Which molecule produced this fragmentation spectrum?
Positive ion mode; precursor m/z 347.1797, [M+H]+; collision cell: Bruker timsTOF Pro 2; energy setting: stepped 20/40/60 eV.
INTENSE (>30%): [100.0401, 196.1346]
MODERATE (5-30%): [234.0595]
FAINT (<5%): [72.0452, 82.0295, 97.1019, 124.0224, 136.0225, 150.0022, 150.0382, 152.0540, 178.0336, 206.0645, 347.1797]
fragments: 234.0595 C12H12NO2S+; 206.0645 C11H12NOS+; 196.1346 C11H18NO2+; 152.0540 C8H10NS+; 150.0022 C7H4NOS+; 100.0401 C4H6NO2+; 97.1019 C7H13+
formula: C19H26N2O2S
rdbe: 8
groups: amide; thioether; benzene ring
smiles: c12ccccc1SCCN2C(=O)CCC(=O)NCC1(CC)CCC1
